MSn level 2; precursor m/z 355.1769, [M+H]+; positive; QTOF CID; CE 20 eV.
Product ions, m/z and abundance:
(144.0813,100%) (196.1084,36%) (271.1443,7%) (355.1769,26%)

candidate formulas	C19H22N4O3 (+1.2 ppm), C15H26F3N2O2P (+3.5 ppm), C9H20F6N8 (-5.3 ppm), C16H28F2O4S (+5.6 ppm); 53 CHNOPSFCl formulas within 10 ppm
formula	C19H22N4O3
name	1-[(2R,4S)-4-methoxy-2-(5-methyl-1,3,4-oxadiazol-2-yl)pyrrolidin-1-yl]-2-(3-methyl-1H-indol-1-yl)ethan-1-one
smiles	COC1CC(c2nnc(C)o2)N(C(=O)Cn2cc(C)c3ccccc32)C1
